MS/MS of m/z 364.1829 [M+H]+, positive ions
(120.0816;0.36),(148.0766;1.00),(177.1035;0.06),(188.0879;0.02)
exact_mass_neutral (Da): 363.1747
Top-ranked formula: C22H22FN3O
Write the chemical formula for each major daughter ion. 177.1035 C10H13N2O+, 148.0766 C9H10NO+
Proposed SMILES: c1c(F)ccc2c(C3=CCN(Cc4ccc(C(=O)NC)cc4)CC3)c[nH]c12
Instrument: Bruker timsTOF Pro 2
Energy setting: 40 eV
CCS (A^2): 200.6
